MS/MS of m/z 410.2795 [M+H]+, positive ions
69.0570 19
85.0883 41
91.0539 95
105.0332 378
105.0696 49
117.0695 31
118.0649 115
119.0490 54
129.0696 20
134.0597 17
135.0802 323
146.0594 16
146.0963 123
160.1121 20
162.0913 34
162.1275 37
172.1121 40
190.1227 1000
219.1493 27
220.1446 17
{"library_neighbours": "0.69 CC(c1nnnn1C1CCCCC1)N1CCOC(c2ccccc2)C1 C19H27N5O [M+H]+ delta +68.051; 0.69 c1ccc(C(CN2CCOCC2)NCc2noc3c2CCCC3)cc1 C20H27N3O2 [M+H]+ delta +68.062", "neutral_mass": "409.2729", "candidate_formulas": "C25H35N3O2 (-1.7 ppm), C17H37ClFN7O (-2.4 ppm), C18H40N3O5P (+4.1 ppm); 18 CHNOPSFCl formulas within 5 ppm", "formula": "C25H35N3O2", "precursor_ion": "C25H36N3O2+", "fragments": "190.1227 C12H16NO+, 146.0963 C10H12N+, 135.0802 C9H11O+, 119.0490 C8H7O+, 118.0649 C8H8N+, 105.0696 C8H9+, 105.0332 C7H5O+, 91.0539 C7H7+", "smiles": "CCN(CC)Cc1ccc(C(=O)N(CCc2ccccc2OC)C2CCNC2)cc1", "instrument": "Orbitrap ID-X", "collision_energy": "NCE 45"}
